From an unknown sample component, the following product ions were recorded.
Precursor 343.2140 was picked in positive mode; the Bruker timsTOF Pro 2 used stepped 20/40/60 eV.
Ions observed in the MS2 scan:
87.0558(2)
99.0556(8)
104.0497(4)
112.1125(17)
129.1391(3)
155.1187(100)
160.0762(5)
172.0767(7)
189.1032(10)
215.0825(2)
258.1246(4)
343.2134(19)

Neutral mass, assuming [M+H]+: 343.2140 - 1.0073 = 342.2067 Da.
32 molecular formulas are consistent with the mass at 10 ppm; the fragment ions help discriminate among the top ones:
C9H27FN10OS -2.0 ppm, 89%
C10H28FN8O2P +3.0 ppm, 95%
C19H26N4O2 +3.4 ppm, 100%
C9H24F2N10O2 +4.5 ppm, 98%
C12H23FN10O +7.9 ppm, 94%
Consensus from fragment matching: C19H26N4O2 (+3.4 ppm error, RDBE 9).
Candidate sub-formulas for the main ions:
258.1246 C14H16N3O2+, loss of piperidine (C5H11N)
189.1032 C11H13N2O+, loss of C8H14N2O
172.0767 C11H10NO+, loss of C8H17N3O
160.0762 C10H10NO+, loss of C9H17N3O
155.1187 C8H15N2O+, loss of C11H12N2O
129.1391 C7H17N2+, loss of C12H10N2O2
112.1125 C7H14N+, loss of C12H13N3O2
99.0556 C4H7N2O+, loss of C15H20N2O
Explained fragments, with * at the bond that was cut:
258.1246 *CCNC(=O)NCCc1coc(-c2ccccc2)n1
189.1032 *NCCc1coc(-c2ccccc2)n1
172.0767 *CCc1coc(-c2ccccc2)n1
160.0762 *Cc1coc(-c2ccccc2)n1
Conclusion: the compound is O=C(NCCc1coc(-c2ccccc2)n1)NCCN1CCCCC1, formula C19H26N4O2.
